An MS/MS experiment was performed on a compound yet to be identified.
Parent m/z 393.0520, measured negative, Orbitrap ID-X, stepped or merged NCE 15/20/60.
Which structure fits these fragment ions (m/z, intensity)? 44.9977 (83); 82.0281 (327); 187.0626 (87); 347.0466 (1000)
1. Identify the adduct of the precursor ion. [M+HCOO]-
2. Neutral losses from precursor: CH2O2 (formic acid from the adduct) to 347.0466
3. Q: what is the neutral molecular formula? C16H14Cl2N4O
4. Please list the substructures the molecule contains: benzene ring; aryl chloride
5. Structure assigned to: N-{3-[(2,4-dichlorobenzyl)oxy]benzyl}-1H-1,2,4-triazol-3-amine
6. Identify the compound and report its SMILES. Clc1ccc(COc2cccc(CNc3ncn[nH]3)c2)c(Cl)c1
